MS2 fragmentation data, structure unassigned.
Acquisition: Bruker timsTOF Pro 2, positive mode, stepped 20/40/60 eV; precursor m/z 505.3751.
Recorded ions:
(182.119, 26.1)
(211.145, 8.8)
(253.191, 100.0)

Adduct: [2M+H]+
Formula: C14H24N2O2
Smiles: CC(C)N1CC(C(=O)N2CCC(C)(C)C2)CC1=O
